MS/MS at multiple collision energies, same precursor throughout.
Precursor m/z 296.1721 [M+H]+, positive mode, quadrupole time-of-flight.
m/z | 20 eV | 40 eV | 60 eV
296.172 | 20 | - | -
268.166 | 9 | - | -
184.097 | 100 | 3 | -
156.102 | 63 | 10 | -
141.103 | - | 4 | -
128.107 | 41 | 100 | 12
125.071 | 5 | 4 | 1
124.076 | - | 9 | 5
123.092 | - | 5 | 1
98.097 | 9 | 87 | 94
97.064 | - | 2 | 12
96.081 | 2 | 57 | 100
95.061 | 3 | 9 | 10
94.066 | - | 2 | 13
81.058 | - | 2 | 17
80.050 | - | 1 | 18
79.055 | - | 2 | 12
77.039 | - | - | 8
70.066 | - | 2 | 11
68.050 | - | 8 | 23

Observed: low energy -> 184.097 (C9H14NO3+) base peak; high energy -> 96.081 (C6H10N+) base peak.
Question: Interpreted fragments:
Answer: 184.097 C9H14NO3+, 156.102 C8H14NO2+, 128.107 C7H14NO+, 98.097 C6H12N+, 97.064 C6H9O+, 96.081 C6H10N+, 95.061 C5H7N2+, 94.066 C6H8N+
Question: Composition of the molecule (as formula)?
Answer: C13H21N5O3
Question: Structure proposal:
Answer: COC1CCCCN(CC(=O)NCc2cnnn2C)C1=O
